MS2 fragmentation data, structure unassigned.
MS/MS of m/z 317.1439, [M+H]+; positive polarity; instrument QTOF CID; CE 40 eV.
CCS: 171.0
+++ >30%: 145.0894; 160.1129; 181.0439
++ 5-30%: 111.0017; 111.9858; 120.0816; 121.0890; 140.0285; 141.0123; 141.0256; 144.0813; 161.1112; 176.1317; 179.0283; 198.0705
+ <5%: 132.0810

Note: [M+H]+ assumed; M = 317.1439 - 1.0073 = 316.1366 Da.
42 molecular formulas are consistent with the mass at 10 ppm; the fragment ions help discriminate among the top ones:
C13H21FN4O2S -1.0 ppm, 100%
C8H22ClFN8S +1.8 ppm, 89%
C14H25N2O2PS -2.6 ppm, 90%
C16H20N4OS +2.7 ppm, 100%
C13H24N4OS2 -8.0 ppm, 92%
Equal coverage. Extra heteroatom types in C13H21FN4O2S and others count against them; C16H20N4OS stands (+2.7 ppm, RDBE 9).
Going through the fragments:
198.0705 C8H12N3OS+, loss of C8H9N
181.0439 C8H9N2OS+, loss of C8H12N2
160.1129 C11H14N+, loss of C5H7N3OS
145.0894 C10H11N+, loss of C6H10N3OS
144.0813 C10H10N+, loss of C6H11N3OS
141.0123 C5H5N2OS+, loss of C11H16N2
140.0285 C5H6N3S+, loss of C11H15NO
111.9858 C4H2NOS+, loss of C12H19N3
111.0017 C4H3N2S+, loss of C12H18N2O
Suggested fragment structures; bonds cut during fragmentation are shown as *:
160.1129 *Cc1ccccc1N(C)CC(*)C
145.0894 *c1ccccc1N(C)CC(*)C
144.0813 *c1ccccc1N(C)CC(*)C
141.0123 *C(=O)c1csc(CN)n1
Identified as CC1CN(C)c2ccccc2CN1C(=O)c1csc(CN)n1 (molecular formula C16H20N4OS).
